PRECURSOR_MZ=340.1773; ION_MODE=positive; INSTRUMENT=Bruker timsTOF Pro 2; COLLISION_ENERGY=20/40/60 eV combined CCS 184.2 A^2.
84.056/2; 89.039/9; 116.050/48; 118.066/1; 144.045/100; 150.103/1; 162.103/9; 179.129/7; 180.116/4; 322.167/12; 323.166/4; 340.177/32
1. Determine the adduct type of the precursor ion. [M+H]+
2. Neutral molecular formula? C18H21N5O2
3. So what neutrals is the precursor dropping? H2O (water) to 322.167
4. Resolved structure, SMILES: C1C(c2nncn2C)CC(CNC(=O)c2cc3ccccn3c2)C1O
5. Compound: N-{[(1R,2R,4S)-2-hydroxy-4-(4-methyl-4H-1,2,4-triazol-3-yl)cyclopentyl]methyl}indolizine-2-carboxamide
